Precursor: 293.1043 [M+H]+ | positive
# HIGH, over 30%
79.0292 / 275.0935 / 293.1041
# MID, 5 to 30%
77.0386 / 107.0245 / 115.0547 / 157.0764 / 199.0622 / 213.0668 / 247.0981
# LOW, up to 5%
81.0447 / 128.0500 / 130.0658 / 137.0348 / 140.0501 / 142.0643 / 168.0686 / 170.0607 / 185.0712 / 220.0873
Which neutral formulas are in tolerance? C13H13FN4O3 (-0.5 ppm), C16H12N4O2 (+3.4 ppm), C8H13F5N4O2 (+4.0 ppm); 42 CHNOPSFCl formulas within 10 ppm. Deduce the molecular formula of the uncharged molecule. C16H12N4O2. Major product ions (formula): 275.0935 C16H11N4O+; 213.0668 C12H9N2O2+; 199.0622 C10H7N4O+; 157.0764 C10H9N2+; 79.0292 C4H3N2+. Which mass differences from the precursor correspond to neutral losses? H2O (water) to 275.0935. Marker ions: 77.0386 = phenyl. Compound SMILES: O=C(Nc1cccnc1Oc1ccccc1)c1cnccn1. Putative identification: N-(2-phenoxypyridin-3-yl)pyrazine-2-carboxamide. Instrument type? Bruker timsTOF Pro 2. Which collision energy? stepped 20/40/60 eV. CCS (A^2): 169.0.
